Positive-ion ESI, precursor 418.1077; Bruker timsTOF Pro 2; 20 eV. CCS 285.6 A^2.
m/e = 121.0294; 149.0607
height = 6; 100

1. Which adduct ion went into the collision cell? [M+H]+
2. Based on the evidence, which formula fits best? C19H19N3O6S
3. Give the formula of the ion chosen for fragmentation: C19H20N3O6S+
4. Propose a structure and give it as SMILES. CCOc1ccccc1C(=O)Oc1cc(N)n(S(=O)(=O)c2ccc(OC)cc2)n1
